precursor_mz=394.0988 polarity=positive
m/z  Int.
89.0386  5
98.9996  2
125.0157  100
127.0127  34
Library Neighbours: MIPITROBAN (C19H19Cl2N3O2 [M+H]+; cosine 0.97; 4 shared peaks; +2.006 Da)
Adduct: [M+H]+
Formula: C18H20ClN3O3S
Fragments: 125.0157 C7H6Cl+; 89.0386 C7H5+
Diagnostic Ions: 125.0157 = chlorobenzyl
Smiles: COC(=O)C1(NC(=O)c2cnn(Cc3ccccc3Cl)c2)CCSCC1
Instrument: Bruker timsTOF Pro 2
Collision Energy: 60 eV
Ccs: 192.3
